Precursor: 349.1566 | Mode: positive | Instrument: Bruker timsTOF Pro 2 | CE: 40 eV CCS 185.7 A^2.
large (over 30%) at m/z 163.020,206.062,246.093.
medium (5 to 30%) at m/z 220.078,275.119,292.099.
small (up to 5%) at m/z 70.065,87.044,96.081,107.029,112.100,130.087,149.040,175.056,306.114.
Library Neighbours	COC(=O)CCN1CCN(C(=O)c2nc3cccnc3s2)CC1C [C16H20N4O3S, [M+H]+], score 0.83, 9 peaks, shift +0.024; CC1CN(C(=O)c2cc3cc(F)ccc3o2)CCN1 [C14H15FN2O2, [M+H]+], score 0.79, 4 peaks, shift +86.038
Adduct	[M+H]+
Formula	C18H21FN2O4
Fragments	292.099 C15H15FNO4+, 275.119 C15H16FN2O2+, 246.093 C14H13FNO2+, 206.062 C11H9FNO2+, 163.020 C9H4FO2+
Groups	ester; amide; methoxy; tertiary amine; benzene ring; piperazine; furan
Smiles	COC(=O)CCN1CCN(C(=O)c2cc3cc(F)ccc3o2)CC1C
